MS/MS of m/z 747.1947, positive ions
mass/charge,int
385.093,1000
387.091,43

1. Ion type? [2M+Na]+
2. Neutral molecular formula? C18H19ClN2O4
3. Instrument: Bruker timsTOF Pro 2
4. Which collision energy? 20/40/60 eV combined
5. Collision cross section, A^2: 261.9
